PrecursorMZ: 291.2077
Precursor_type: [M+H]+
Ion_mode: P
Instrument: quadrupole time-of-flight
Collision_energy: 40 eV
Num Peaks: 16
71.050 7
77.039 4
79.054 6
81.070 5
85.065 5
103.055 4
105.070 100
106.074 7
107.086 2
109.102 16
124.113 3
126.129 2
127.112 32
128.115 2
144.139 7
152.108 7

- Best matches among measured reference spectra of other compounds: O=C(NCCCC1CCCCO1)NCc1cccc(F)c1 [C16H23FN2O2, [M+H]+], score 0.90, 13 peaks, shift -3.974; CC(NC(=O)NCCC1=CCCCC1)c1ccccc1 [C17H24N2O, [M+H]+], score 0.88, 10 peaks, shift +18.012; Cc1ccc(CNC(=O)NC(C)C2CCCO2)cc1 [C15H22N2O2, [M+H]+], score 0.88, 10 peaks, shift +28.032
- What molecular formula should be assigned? C17H26N2O2
- MS2 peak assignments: 152.108 C9H14NO+; 144.139 C8H18NO+; 127.112 C8H15O+; 109.102 C8H13+; 105.070 C8H9+
- SMILES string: Cc1ccccc1CNC(=O)NCCCC1CCCCO1
- Name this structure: 3-[(2-methylphenyl)methyl]-1-[3-(oxan-2-yl)propyl]urea
